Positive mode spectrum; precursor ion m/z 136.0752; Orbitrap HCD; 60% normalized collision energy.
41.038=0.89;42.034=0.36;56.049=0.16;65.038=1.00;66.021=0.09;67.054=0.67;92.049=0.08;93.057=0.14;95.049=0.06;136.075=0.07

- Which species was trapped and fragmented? [M+H-H2O]+
- Candidate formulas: C3H12ClN5 (+2.4 ppm), C8H11NO2 (-3.2 ppm)
- Predicted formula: C8H11NO2
- What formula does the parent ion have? C8H10NO+
- Formula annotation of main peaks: 93.057 C6H7N+; 92.049 C6H6N+
- SMILES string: Cc1cc(C(=O)O)c(C)n1C
